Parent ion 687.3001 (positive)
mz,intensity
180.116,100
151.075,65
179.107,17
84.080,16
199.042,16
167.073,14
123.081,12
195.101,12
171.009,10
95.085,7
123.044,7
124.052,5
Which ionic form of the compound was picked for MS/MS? [2M+H]+
Based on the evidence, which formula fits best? C16H25NO5S
Fragment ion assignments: 180.116 C11H16O2+; 179.107 C11H15O2+; 151.075 C9H11O2+
Connectivity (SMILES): CCOc1cc(S(=O)(=O)NCC2CCCO2)c(OCC)cc1C
Name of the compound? 2,5-diethoxy-4-methyl-N-[(oxolan-2-yl)methyl]benzene-1-sulfonamide
Which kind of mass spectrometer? Bruker timsTOF Pro 2
Which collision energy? 60 eV
